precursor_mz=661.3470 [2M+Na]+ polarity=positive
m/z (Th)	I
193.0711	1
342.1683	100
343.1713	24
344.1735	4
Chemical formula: C18H25NO4. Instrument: Bruker timsTOF Pro 2. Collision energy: 40 eV. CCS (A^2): 273.7.
